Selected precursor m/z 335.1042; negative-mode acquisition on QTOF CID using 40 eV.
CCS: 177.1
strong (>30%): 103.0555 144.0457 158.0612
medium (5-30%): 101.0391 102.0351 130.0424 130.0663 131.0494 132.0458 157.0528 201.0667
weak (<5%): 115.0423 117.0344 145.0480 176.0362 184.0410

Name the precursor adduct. [M-H]-. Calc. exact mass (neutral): 336.1110. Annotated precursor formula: C19H15N2O4-. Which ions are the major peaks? 201.0667 C11H9N2O2-, 158.0612 C10H8NO-, 144.0457 C9H6NO-, 130.0424 C9H6O-, 103.0555 C8H7-. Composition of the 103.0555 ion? C8H7-. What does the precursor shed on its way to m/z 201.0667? C8H6O2. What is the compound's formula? C19H16N2O4. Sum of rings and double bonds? 13. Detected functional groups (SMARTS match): carboxylic acid; amide; benzene ring. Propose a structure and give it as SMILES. Cc1c(NC(=O)Cc2cc(-c3ccccc3)on2)cccc1C(=O)O.
